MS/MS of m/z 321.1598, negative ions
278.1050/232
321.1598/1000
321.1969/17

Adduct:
[M-H]-
Neutral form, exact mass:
322.1681
Which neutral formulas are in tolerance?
C20H22N2O2 (-3.3 ppm), C14H27ClN2O4 (+3.5 ppm), C11H24FN6O2P (-3.6 ppm); 14 CHNOPSFCl formulas within 5 ppm
Best-fit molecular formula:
C20H22N2O2
What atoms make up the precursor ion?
C20H21N2O2-
Which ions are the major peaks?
278.1050 C17H14N2O2-
Give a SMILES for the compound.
CC(C)c1ccc(-c2nc(=O)n(C(C)C)c3ccc(O)cc23)cc1
MS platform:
Orbitrap ID-X
Collision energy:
NCE 20%
